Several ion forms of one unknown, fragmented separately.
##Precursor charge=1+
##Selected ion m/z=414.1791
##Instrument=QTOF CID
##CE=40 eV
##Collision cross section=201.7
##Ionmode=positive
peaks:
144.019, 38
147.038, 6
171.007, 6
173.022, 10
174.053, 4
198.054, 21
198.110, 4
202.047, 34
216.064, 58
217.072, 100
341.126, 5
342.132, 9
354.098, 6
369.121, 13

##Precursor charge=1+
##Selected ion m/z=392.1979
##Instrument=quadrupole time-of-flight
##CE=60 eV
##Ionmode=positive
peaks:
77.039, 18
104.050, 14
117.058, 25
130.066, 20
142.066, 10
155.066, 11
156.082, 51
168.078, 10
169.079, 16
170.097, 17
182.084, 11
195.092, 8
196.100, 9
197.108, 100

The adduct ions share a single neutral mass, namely 391.1899 from 414.1791 as [M+Na]+; 391.1906 from 392.1979 as [M+H]+.
Assigned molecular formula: C23H25N3O3
Exercise: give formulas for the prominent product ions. from the [M+Na]+ precursor, 369.121 C21H18N2NaO3+, 217.072 C13H10N2Na+, 216.064 C10H11NNaO3+, 202.047 C9H9NNaO3+, 198.054 C10H9NNaO2+
Propose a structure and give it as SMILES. c1(-n2nc(COc3c(OC)cccc3C(=O)N(C)C)c3c2CCC3)ccccc1
